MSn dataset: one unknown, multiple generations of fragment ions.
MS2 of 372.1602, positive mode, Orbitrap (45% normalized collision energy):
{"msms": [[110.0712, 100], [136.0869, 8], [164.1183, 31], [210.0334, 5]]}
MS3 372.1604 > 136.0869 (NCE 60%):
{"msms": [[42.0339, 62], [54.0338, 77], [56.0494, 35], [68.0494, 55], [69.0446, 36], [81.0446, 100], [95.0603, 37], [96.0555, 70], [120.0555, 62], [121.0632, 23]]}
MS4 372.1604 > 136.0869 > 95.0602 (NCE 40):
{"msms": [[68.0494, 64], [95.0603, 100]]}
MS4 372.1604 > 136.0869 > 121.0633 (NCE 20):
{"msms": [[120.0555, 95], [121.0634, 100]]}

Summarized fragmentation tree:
C17H22N7OS+ -(C10H12N4OS)-> C7H10N3+ -(C2H3N)-> C5H7N2+
C17H22N7OS+ -(C10H12N4OS)-> C7H10N3+ -(CH3)-> C6H7N3+
1. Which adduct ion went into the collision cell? [M+H]+
2. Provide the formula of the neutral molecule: C17H21N7OS
3. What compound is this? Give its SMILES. Cn1cc(-c2nc(C(=O)NC3CCN(c4nccn4C)CC3)cs2)cn1
